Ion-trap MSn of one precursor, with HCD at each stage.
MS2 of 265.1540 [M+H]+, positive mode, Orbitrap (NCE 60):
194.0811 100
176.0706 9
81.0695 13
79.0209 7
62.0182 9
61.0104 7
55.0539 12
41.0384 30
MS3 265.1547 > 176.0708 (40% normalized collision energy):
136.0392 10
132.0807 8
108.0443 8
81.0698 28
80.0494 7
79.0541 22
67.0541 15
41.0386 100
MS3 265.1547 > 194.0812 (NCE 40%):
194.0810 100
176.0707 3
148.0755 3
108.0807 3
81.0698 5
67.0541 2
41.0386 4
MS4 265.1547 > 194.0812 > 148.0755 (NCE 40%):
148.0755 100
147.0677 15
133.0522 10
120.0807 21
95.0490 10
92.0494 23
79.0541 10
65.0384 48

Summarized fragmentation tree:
C14H21N2O3+ -(C4H11NO)-> C10H10NO2+
C14H21N2O3+ -(C4H9N)-> C10H12NO3+ -(CH2O2)-> C9H10NO+
Question: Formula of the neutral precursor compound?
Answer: C14H20N2O3
Question: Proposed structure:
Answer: Cc1cc(=O)c(C(=O)NC(C)(C)CO)cn1C1CC1
